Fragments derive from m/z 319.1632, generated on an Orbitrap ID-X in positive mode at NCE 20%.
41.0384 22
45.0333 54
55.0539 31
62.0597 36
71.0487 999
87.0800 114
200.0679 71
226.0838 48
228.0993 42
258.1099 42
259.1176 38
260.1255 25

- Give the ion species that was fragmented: [M+H]+
- Monoisotopic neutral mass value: 318.1555
- Candidate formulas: C16H25F2O2P (-0.3 ppm), C7H24Cl2N10 (-1.0 ppm), C15H21F3N2O2 (+1.3 ppm), C18H23FN2S (-2.1 ppm), C13H26F3O3P (-3.9 ppm); 18 CHNOPSFCl formulas within 5 ppm
- Elemental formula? C15H21F3N2O2
- Annotate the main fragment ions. 200.0679 C10H9F3N+, 87.0800 C5H11O+, 71.0487 C4H7O+
- Rings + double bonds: 5
- What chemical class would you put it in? Benzenoids > Benzene and substituted derivatives > Trifluoromethylbenzenes
- Resolved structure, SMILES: COCCCCC(=NOCCN)c1ccc(C(F)(F)F)cc1
- Structure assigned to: fluvoxamine
